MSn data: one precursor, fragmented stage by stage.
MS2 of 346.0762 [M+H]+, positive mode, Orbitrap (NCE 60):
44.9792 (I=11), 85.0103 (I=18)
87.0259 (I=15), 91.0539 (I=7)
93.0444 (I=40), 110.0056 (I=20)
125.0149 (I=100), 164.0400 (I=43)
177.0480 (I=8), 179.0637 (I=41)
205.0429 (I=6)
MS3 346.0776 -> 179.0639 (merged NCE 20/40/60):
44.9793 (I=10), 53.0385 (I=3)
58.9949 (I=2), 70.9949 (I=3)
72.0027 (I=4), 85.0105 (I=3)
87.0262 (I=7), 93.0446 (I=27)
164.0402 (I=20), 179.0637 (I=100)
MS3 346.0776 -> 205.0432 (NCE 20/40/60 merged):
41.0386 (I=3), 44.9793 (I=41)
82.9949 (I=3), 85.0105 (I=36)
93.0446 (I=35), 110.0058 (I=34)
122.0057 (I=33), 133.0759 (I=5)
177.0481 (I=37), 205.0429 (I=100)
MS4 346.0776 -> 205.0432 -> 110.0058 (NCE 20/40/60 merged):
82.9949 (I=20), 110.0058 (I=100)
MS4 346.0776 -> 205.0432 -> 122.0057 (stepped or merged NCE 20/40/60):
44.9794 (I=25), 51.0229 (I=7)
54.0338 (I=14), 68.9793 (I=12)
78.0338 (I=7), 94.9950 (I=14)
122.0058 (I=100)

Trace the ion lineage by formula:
C17H17ClN3OS+ -(C8H6ClNO)-> C9H11N2S+
C17H17ClN3OS+ -(C7H8ClN)-> C10H9N2OS+ -(C5H5NO)-> C5H4NS+
C17H17ClN3OS+ -(C7H8ClN)-> C10H9N2OS+ -(C4H5NO)-> C6H4NS+
Question: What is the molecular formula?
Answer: C17H16ClN3OS
Question: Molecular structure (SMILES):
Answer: CCc1nc(-n2cccc2)sc1C(=O)NCc1ccccc1Cl
